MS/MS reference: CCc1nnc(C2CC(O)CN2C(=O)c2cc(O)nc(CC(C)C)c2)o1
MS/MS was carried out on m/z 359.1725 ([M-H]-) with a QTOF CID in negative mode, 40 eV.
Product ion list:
dominant | 150.0919, 235.1086, 261.1242, 268.1094
intermediate | 84.0095 [C3H2NO2-], 123.0559 [C6H7N2O-], 217.0983, 286.1191
Ion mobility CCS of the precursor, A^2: 186.7
